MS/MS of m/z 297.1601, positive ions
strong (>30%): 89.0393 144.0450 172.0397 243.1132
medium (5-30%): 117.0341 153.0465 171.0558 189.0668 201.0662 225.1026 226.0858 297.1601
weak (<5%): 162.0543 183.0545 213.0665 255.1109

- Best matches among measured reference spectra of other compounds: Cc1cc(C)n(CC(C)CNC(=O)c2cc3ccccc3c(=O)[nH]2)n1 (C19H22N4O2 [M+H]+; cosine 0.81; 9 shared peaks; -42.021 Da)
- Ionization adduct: [M+H]+
- Which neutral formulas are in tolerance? C18H20N2O2 (+1.2 ppm), C12H26Cl2N4 (-2.1 ppm), C16H25O3P (-4.4 ppm), C10H25ClN6S (-7.3 ppm); 24 CHNOPSFCl formulas within 10 ppm
- Proposed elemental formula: C18H20N2O2
- State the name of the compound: N,N-bis(cyclopropylmethyl)-1-oxo-1,2-dihydroisoquinoline-3-carboxamide
- Structure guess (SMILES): O=C(c1cc2ccccc2c(=O)[nH]1)N(CC1CC1)CC1CC1
- MS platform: Bruker timsTOF Pro 2
- Which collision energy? 20/40/60 eV combined
- CCS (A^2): 254.1
